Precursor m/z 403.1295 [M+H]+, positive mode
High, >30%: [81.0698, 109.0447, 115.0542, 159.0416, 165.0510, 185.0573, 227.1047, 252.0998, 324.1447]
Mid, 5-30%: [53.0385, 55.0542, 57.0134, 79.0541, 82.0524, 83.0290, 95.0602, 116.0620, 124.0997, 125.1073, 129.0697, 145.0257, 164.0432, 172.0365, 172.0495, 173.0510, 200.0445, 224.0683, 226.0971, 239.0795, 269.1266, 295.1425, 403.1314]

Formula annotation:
C18H21F3N2O3S
Assign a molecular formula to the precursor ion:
C18H22F3N2O3S+
Assign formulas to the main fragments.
324.1447 C17H19F3N2O+, 227.1047 C13H14F3+, 185.0573 C10H8F3+, 165.0510 C10H7F2+, 159.0416 C8H6F3+
Annotation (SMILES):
CC(c1nc(C2(c3cccc(C(F)(F)F)c3)CCCCC2)no1)S(C)(=O)=O
MS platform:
Orbitrap ID-X, MSn scans merged into one pseudo-MS2
Collision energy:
stepped or merged NCE 20/30/40/60
